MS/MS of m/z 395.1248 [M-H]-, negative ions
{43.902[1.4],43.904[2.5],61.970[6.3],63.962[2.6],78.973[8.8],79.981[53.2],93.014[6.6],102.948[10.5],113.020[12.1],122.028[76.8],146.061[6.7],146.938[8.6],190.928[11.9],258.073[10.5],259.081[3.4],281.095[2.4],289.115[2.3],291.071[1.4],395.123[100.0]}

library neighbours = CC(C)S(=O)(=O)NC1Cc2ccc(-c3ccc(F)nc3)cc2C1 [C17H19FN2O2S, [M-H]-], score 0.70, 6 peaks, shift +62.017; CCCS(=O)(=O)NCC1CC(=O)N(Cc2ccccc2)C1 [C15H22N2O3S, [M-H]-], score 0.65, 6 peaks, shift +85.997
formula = C19H22F2N2O3S
fragments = 146.061 C9H8NO-, 122.028 C3H8NO2S-, 113.020 C6H3F2-, 93.014 C6H2F-, 79.981 H2NO2S-, 78.973 HNO2S-, 61.970 NOS-
class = Benzene and substituted derivatives / Anilides
smiles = CC(CNS(=O)(=O)C(C)C)c1ccc(NC(=O)c2cc(F)cc(F)c2)cc1
instrument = Orbitrap ID-X
collision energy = merged NCE 20/45/60
